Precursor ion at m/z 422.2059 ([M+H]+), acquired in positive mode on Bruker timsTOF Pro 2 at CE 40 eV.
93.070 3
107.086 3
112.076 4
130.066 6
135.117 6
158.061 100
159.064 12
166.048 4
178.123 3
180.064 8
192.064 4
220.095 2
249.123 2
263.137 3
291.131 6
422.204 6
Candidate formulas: C14H33FN3O8P (-0.7 ppm), C17H32N3O7P (+2.0 ppm), C22H26F3N3O2 (+2.2 ppm), C14H31ClF3N7S (-3.8 ppm); 111 CHNOPSFCl formulas within 10 ppm. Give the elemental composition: C22H26F3N3O2. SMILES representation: Cn1ccc2cc(C(=O)N3CCC(C4CCCN(C(=O)C(F)(F)F)C4)CC3)ccc21.
